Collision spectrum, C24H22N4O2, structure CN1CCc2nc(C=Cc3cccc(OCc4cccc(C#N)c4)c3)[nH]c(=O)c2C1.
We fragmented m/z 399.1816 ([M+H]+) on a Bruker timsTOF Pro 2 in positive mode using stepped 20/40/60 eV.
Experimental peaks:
- 183.0924 | 89 [C12H11N2+],
- 184.0640 | 165 [C11H8N2O+],
- 211.0873 | 311 [C13H11N2O+],
- 212.0941 | 197 [C13H12N2O+],
- 239.0823 | 75 [C14H11N2O2+],
- 240.0899 | 465 [C14H12N2O2+],
- 356.1399 | 999 [C22H18N3O2+],
- 399.1824 | 485 [C24H23N4O2+]
CCS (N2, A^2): 193.2
